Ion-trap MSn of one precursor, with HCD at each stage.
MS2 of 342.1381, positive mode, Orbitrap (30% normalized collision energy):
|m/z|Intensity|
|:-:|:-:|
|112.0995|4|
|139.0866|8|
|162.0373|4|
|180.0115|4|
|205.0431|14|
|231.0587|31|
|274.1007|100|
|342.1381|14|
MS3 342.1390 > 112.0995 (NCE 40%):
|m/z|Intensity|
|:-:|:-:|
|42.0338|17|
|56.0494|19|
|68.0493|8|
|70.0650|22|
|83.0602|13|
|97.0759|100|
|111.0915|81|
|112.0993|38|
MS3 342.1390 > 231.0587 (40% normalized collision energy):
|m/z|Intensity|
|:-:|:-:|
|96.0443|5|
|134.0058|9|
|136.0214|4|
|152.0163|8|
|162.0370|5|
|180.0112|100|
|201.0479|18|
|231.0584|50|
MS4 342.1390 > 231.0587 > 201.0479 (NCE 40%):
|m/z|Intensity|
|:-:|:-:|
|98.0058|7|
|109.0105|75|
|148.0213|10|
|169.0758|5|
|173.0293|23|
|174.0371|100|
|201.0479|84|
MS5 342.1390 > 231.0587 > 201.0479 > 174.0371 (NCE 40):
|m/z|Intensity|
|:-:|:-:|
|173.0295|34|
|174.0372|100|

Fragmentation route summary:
C17H20N5OS+ -(C11H8N3OS)-> C6H12N2+
C17H20N5OS+ -(C5H9N3)-> C12H11N2OS+ -(CH2O)-> C11H9N2S+ -(CHN)-> C10H8NS+
1. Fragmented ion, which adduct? [M+H]+
2. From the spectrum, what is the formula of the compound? C17H19N5OS
3. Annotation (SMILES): O=C(c1nc2ccccc2s1)N1CCN(CCn2cccn2)CC1
4. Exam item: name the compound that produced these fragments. (4-(2-(1H-pyrazol-1-yl)ethyl)piperazin-1-yl)(benzo)d(thiazol-2-yl)methanone
